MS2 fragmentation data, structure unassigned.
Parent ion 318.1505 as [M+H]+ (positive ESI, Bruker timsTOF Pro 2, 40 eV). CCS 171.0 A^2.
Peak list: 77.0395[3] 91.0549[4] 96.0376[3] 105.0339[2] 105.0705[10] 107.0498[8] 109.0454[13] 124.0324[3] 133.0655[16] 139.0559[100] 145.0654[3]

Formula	C18H20FNO3
Smiles	COc1cccc(CNC2(CO)COc3ccccc3C2)c1F
